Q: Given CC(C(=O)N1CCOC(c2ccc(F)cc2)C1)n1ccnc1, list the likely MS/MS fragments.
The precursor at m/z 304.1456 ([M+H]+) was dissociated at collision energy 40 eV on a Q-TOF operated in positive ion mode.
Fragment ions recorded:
208.1138 / 82 = C12H15FNO+
182.0980 / 16 = C10H13FNO+
180.0824 / 20 = C10H11FNO+
164.0873 / 96 = C10H11FN+
162.0718 / 15 = C10H9FN+
136.0569 / 19 = C8H7FN+
135.0579 / 33
123.0610 / 100 = C8H8F+
109.0454 / 40 = C7H6F+
103.0548 / 24
86.0609 / 24 = C4H8NO+
70.0659 / 15 = C4H8N+
